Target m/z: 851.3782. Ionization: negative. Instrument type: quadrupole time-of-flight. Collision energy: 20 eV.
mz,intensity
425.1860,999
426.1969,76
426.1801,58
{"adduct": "[2M-H]-", "formula": "C19H30N4O5S"}
